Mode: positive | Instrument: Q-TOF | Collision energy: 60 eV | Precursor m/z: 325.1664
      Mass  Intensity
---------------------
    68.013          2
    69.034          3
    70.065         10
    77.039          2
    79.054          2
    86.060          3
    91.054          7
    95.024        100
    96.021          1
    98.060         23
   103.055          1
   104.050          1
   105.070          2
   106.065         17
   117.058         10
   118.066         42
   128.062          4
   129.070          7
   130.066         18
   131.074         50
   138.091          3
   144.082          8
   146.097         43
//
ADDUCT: [M+H]+
NEUTRAL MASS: 324.1586
DIAGNOSTIC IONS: 91.054 = benzyl/tropylium; 70.065 = pyrrolinium (proline/pyrrolidine immonium)
FORMULA: C18H20N4O2
GROUPS: amide, lactam, benzene ring, pyrazole
NAME: 1-{2-[1-(1H-pyrazole-4-carbonyl)-2,3-dihydro-1H-indol-3-yl]ethyl}pyrrolidin-2-one
SMILES: C1CC(=O)N(CCC2CN(C(=O)c3cn[nH]c3)c3ccccc32)C1
